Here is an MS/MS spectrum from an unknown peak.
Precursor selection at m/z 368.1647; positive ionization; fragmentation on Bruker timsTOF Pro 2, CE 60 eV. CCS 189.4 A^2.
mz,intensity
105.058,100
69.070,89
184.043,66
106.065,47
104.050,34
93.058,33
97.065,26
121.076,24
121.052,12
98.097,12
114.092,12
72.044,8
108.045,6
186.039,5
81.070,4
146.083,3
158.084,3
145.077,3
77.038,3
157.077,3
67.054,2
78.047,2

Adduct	[M+H]+
Formula	C17H25N3O4S
Smiles	CS(=O)(=O)Nc1ccccc1CNC(=O)CCNC(=O)C1CCCC1
